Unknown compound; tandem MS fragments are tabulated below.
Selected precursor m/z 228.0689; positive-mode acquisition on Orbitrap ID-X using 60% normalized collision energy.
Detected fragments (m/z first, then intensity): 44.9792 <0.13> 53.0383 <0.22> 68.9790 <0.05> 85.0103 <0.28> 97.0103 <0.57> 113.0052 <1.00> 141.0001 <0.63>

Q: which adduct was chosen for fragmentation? [M+H]+
State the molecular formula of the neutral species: C10H13NO3S
SMILES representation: O=C(O)c1ccc(CN2CCOCC2)s1
